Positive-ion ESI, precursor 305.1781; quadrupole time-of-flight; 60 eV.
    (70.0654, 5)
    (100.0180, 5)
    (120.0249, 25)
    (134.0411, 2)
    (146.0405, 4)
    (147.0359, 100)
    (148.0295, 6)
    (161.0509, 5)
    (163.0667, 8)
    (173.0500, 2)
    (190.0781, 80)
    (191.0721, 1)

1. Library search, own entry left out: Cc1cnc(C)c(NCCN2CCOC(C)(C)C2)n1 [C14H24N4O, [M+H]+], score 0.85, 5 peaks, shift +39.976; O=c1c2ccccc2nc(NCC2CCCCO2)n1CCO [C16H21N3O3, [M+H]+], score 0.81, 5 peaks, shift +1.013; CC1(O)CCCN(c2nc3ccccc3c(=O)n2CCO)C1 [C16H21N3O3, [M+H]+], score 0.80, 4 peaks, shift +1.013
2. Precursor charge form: [M+H]+
3. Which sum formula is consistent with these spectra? C16H21FN4O
4. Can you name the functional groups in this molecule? tertiary amine, benzene ring, morpholine, pyrimidine, aryl fluoride
5. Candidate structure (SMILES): CC1(C)COCCN1CCNc1ncnc2ccc(F)cc12
